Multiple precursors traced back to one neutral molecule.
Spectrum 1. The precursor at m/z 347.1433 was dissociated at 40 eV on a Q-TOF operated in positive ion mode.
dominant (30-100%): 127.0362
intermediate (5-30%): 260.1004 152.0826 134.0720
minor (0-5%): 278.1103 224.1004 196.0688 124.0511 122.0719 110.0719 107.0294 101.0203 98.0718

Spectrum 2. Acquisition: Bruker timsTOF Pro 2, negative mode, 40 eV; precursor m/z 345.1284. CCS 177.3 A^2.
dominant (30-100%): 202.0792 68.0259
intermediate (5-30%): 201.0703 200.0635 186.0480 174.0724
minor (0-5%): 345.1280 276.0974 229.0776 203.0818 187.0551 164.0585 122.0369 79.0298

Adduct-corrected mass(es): 346.1360 from 347.1433 as [M+H]+, 346.1357 from 345.1284 as [M-H]-.
Question: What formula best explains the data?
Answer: C16H16F2N6O
Question: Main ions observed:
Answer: from the [M+H]+ precursor, 260.1004 C14H12F2N3+; 224.1004 C11H12F2N3+; 152.0826 C7H10N3O+; 98.0718 C4H8N3+
Question: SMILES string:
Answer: Cc1cnn(Cc2cc(F)ccc2F)c1NC(=O)CCn1cncn1
